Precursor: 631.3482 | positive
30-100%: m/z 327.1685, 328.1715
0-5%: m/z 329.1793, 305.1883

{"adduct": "[2M+Na]+", "formula": "C17H24N2O3", "instrument": "Bruker timsTOF Pro 2", "collision_energy": "40 eV", "ccs": "248.0"}
